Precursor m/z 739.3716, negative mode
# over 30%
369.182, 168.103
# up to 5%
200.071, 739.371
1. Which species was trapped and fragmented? [2M-H]-
2. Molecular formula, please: C21H26N2O4
3. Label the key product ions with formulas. 369.182 C21H25N2O4-; 168.103 C9H14NO2-
4. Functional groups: carboxylic acid, amide, lactam, benzene ring, pyrrolidine
5. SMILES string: O=C1Cc2cc(CCCC(=O)N3C(C(=O)O)CC4CCCCC43)ccc2N1
6. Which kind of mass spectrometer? Bruker timsTOF Pro 2
7. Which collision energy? stepped 20/40/60 eV
8. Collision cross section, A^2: 261.0
